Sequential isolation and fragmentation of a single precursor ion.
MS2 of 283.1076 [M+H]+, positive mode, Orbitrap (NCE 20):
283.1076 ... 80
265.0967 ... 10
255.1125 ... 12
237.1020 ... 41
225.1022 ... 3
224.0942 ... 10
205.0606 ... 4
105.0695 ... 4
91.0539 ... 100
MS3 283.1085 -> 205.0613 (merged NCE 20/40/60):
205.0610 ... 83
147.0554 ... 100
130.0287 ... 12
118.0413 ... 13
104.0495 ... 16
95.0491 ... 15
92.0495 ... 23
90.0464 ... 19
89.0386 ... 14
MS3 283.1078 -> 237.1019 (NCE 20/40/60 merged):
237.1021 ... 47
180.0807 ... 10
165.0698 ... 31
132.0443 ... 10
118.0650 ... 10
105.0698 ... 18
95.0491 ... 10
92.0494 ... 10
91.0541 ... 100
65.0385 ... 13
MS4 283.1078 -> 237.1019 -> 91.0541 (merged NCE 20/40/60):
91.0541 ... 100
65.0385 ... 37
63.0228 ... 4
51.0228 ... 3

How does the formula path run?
C16H15N2O3+ -(C6H6)-> C10H9N2O3+
C16H15N2O3+ -(CH2O2)-> C15H13N2O+ -(C8H6N2O)-> C7H7+
Formula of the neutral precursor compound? C16H14N2O3
Is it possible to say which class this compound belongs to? Benzopyrazoles / Indazoles
Compound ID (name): bendazac
Proposed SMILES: c1cccc2c(OCC(=O)O)nn(Cc3ccccc3)c12
